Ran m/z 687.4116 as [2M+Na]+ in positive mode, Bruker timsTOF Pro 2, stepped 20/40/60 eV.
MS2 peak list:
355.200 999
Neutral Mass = 332.2100
Formula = C19H28N2O3
Precursor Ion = C38H56N4NaO6+
Fragments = 355.200 C19H28N2NaO3+
